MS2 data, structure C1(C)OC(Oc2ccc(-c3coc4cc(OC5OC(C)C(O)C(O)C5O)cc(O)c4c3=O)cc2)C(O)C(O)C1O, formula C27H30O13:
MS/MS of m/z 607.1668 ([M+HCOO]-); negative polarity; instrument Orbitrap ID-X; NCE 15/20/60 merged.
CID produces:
151.003[24]|176.011[39]|201.055[50]|224.047[36]|225.055[31]|240.041[26]|267.029[35]|268.036[999]|269.044[174]|415.101[305]|561.160[124]
